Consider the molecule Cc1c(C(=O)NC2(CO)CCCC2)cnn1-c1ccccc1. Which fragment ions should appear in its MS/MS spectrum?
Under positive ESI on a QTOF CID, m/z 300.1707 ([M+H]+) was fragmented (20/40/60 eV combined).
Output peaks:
185.0720 100
300.1711 13
202.0982 7
203.0821 6
118.0662 6
283.1454 5
130.0660 5
159.0924 4
116.0505 4
77.0401 3
98.0974 3
142.0553 2
157.0765 2
